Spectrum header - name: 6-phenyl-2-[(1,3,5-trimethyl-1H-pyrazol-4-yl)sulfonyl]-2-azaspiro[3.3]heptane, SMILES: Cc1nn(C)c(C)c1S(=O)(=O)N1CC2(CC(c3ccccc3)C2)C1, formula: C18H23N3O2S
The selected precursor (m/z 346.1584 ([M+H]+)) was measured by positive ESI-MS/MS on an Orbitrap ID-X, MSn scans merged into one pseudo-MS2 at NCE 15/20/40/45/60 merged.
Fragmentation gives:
m/z=56.049; abundance=188; ion=C3H6N+ | m/z=66.034; abundance=45; ion=C4H4N+ | m/z=70.995; abundance=153 | m/z=91.054; abundance=96; ion=C7H7+ | m/z=94.065; abundance=53; ion=C6H8N+ | m/z=109.076; abundance=90; ion=C6H9N2+ | m/z=110.084; abundance=496; ion=C6H10N2+ | m/z=111.092; abundance=66; ion=C6H11N2+ | m/z=112.021; abundance=191; ion=C5H6NS+ | m/z=125.071; abundance=47 | m/z=140.016; abundance=355; ion=C6H6NOS+ | m/z=173.038; abundance=215; ion=C6H9N2O2S+ | m/z=202.064; abundance=357; ion=C7H12N3O2S+ | m/z=237.106; abundance=150 | m/z=242.096; abundance=114; ion=C10H16N3O2S+ | m/z=346.159; abundance=1000; ion=C18H24N3O2S+.
